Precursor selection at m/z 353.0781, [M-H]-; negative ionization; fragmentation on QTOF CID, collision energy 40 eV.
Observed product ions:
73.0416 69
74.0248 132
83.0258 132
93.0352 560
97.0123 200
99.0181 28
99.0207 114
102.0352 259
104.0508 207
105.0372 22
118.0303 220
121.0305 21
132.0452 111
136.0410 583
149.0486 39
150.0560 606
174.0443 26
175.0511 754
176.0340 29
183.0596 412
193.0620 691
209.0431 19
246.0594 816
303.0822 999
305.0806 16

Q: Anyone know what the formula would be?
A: C16H16F2N2O3S
Q: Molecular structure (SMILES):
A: O=C(CNC(=O)c1ccccc1OC(F)F)NCCc1cccs1
